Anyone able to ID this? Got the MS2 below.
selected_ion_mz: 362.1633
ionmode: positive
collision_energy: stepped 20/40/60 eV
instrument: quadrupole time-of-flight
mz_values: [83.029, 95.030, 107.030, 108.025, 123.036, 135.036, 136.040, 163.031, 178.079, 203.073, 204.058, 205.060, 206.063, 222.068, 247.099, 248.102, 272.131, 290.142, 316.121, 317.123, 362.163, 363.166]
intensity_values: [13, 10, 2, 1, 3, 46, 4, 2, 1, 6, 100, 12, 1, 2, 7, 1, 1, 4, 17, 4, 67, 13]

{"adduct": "[M+H]+", "formula": "C17H20FN5O3", "groups": "amide, carbamate, benzene ring, piperazine, aryl fluoride", "smiles": "n1c(C(=O)N2CCN(C(=O)OCC)CC2)nn(-c2ccc(F)cc2)c1C"}
